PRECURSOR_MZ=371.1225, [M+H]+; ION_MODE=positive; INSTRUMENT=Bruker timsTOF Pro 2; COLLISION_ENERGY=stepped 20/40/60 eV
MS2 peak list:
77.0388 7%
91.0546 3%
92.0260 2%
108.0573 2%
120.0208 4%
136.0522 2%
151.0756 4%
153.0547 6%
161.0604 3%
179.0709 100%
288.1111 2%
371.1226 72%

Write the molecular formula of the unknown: C17H17F3N2O4
In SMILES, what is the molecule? COc1cc(CNc2ccc(OCC(F)(F)F)nc2)cc2c1OCCO2
